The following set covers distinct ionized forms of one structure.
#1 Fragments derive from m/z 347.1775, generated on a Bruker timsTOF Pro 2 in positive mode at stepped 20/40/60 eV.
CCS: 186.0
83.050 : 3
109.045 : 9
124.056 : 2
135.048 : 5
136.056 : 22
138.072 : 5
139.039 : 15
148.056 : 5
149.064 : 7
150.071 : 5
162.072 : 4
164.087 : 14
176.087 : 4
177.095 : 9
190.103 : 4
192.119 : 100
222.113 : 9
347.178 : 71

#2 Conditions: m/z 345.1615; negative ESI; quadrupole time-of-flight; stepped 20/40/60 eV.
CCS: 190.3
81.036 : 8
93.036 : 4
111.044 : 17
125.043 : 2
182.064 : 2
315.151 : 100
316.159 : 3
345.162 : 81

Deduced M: 346.1702 from 347.1775 as [M+H]+; 346.1688 from 345.1615 as [M-H]-.
Formula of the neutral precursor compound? C19H23FN2O3
Annotate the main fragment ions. from the [M-H]- precursor, 316.159 C18H21FN2O2-, 315.151 C18H20FN2O2-, 111.044 C6H7O2-
Molecular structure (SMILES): C1(NC(=O)c2oc(CO)cc2C)CCCN(c2ccc(F)cc2C)C1
